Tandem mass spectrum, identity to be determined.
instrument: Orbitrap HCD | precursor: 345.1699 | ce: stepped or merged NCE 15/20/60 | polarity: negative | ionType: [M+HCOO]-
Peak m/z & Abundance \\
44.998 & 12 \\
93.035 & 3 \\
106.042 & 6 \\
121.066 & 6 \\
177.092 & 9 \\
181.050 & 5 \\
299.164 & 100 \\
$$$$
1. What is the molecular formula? C19H24O3
2. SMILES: Oc1ccc(CCCCC(O)CCc2ccc(O)cc2)cc1
3. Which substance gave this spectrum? (+)-Centrolobol
4. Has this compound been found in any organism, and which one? Parthenocissus tricuspidata, Acer maximowiczianum, Centrolobium tomentosum, Centrolobium sclerophyllum, among others
